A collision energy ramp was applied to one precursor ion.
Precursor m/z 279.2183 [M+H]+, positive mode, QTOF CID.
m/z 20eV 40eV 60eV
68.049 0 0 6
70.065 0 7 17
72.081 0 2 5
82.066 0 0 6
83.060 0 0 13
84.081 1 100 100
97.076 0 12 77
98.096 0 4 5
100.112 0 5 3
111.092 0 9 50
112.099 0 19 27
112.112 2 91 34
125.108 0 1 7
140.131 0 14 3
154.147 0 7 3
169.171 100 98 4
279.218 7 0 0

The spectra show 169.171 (C10H21N2+) as the strongest signal at low energy, with 84.081 (C5H10N+) taking its place at high energy.
1. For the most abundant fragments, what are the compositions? 169.171 C10H21N2+, 140.131 C8H16N2+, 112.112 C7H14N+, 112.099 C6H12N2+, 111.092 C6H11N2+, 97.076 C5H9N2+, 84.081 C5H10N+, 83.060 C4H7N2+
2. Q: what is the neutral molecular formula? C15H26N4O
3. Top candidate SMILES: CC(C)CN1CCN(C(C)c2nc(C3CC3)no2)CC1
4. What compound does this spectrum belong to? 1-[1-(3-cyclopropyl-1,2,4-oxadiazol-5-yl)ethyl]-4-(2-methylpropyl)piperazine
